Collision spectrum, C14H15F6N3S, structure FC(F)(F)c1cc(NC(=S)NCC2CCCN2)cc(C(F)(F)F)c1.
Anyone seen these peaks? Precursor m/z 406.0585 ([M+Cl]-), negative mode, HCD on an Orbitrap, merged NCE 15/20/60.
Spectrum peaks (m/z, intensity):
147.014	87
228.025	610
253.020	89
267.035	55
336.094	333
338.060	64
370.082	999	C14H14F6N3S-
406.059	27
